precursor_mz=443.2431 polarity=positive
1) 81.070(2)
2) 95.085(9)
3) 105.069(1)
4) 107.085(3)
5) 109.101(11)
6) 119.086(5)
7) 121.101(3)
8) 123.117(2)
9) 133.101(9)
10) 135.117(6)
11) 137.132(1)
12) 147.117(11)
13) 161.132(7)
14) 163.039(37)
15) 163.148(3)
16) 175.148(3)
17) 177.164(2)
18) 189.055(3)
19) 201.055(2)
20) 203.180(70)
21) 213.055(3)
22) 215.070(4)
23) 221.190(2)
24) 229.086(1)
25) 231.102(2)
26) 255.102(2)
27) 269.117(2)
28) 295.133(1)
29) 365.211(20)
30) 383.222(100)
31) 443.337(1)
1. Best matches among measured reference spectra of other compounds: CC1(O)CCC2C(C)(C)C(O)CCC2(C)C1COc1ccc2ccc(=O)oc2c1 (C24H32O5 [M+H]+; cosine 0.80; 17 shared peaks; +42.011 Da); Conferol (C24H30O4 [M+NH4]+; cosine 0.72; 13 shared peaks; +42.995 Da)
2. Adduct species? [M+H]+
3. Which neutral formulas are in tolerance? C26H34O6 (+0.6 ppm), C20H35F4N2O2P (-3.2 ppm), C17H33F3N6O2S (+4.6 ppm); 58 CHNOPSFCl formulas within 5 ppm
4. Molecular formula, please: C26H34O6
5. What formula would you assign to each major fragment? 383.222 C24H31O4+; 365.211 C24H29O3+; 203.180 C15H23+; 163.039 C9H7O3+; 147.117 C11H15+; 133.101 C10H13+; 109.101 C8H13+; 95.085 C7H11+
6. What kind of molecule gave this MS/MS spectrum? Phenylpropanoids and polyketides > Coumarins and derivatives
7. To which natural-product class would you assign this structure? Shikimates and Phenylpropanoids > Coumarins
8. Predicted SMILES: CC(=O)OC1CCC2(C)C(COc3ccc4ccc(=O)oc4c3)C(C)(O)CCC2C1(C)C
9. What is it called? 3-O-Acetylepisamarcandin
10. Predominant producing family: Apiaceae
11. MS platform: Orbitrap ID-X
12. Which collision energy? NCE 20%
